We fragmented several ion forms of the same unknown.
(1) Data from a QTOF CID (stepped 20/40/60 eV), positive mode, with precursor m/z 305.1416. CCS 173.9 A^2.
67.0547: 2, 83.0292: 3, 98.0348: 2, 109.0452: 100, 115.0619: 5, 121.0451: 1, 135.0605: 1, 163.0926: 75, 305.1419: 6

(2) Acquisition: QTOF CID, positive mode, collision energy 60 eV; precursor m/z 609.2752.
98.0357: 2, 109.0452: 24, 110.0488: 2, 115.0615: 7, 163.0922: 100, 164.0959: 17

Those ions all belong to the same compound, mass 304.1343 from 305.1416 as [M+H]+; 304.1340 from 609.2752 as [2M+H]+.
{"formula": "C15H17FN4O2", "fragments": "from the [2M+H]+ precursor, 163.0922 C11H12F+, 115.0615 C3H7N4O+, 109.0452 C7H6F+", "smiles": "O=C(NCc1n[nH]c(=O)[nH]1)C1(c2ccc(F)cc2)CCCC1"}
